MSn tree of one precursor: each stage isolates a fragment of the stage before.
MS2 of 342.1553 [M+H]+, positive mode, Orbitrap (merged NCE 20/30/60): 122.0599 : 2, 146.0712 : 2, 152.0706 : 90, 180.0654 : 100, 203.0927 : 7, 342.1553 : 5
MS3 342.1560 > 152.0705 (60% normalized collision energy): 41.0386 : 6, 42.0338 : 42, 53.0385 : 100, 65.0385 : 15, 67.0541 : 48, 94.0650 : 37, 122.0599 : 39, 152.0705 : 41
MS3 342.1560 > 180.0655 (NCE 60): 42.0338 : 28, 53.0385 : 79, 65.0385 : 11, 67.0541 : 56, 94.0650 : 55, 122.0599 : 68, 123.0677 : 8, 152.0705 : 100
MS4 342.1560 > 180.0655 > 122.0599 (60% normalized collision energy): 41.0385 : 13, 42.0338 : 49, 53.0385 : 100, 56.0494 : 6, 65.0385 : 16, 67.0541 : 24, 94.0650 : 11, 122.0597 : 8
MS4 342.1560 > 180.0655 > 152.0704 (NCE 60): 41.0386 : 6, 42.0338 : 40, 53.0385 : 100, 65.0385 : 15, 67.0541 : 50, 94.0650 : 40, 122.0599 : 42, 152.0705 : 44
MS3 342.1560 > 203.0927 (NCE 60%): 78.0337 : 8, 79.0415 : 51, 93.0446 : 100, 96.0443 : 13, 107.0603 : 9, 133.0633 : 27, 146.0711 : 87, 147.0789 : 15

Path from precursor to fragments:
C17H20N5O3+ -(C9H10N4O)-> C8H10NO2+
C17H20N5O3+ -(C8H10N4)-> C9H10NO3+ -(C2H2O2)-> C7H8NO+
C17H20N5O3+ -(C8H10N4)-> C9H10NO3+ -(CO)-> C8H10NO2+
C17H20N5O3+ -(C7H9NO2)-> C10H11N4O+
- Formula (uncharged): C17H19N5O3
- Proposed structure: COc1cn(CC(=O)NCCc2nnc3ccccn23)c(C)cc1=O
